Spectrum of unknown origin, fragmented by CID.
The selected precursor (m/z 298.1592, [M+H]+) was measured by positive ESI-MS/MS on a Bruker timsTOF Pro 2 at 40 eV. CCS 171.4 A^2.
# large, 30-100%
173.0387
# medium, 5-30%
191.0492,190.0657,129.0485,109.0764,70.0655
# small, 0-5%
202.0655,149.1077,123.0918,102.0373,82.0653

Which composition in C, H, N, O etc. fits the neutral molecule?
C14H23N3O2S
Does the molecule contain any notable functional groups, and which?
sulfonamide; imidazole
Deduced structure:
CC(C)c1nc(S(=O)(=O)N(CC2CC2)CC2CC2)c[nH]1
